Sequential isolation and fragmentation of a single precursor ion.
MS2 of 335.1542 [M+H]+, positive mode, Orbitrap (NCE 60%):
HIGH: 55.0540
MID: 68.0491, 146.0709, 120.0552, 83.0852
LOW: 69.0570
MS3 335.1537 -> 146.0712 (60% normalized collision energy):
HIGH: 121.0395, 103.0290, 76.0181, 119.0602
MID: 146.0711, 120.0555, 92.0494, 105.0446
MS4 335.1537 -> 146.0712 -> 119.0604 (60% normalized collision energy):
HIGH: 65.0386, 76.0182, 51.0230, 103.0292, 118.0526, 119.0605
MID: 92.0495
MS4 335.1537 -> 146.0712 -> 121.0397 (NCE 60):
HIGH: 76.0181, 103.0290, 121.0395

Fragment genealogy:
C16H23N4O2S+ -(C8H15NO2S)-> C8H8N3+ -(CHN)-> C7H7N2+
1. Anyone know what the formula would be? C16H22N4O2S
2. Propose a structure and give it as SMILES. N#Cc1ccnc(N2CCN(S(=O)(=O)CC3CCCC3)CC2)c1
